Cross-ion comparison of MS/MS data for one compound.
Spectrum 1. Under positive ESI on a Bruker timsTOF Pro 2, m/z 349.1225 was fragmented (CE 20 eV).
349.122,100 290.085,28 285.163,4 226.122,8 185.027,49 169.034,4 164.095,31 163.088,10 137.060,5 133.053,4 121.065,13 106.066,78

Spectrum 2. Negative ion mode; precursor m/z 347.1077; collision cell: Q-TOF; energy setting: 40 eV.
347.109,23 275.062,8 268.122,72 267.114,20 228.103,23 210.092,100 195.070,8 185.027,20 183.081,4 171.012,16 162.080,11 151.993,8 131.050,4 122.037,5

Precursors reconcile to 348.1152 from 349.1225 as [M+H]+; 348.1150 from 347.1077 as [M-H]-.
formula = C17H20N2O4S
fragments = from the [M-H]- precursor, 185.027 C8H9O3S-, 171.012 C7H7O3S-, 162.080 C9H10N2O-, 151.993 C7H4O2S-, 131.050 C9H7O-
smiles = CNC(=O)Cc1ccc(NS(=O)(=O)c2ccc(OC)cc2C)cc1
